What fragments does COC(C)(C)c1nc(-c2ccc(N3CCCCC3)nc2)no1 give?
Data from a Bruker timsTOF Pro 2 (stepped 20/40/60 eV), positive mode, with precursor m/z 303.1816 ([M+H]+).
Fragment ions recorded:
303.1825 100
188.1192 54
132.0560 33
186.1030 10
103.0295 7
231.1245 6
120.0560 4
158.0717 4
175.0620 3
105.0453 3
204.1137 2
148.0511 2
CCS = 181.8
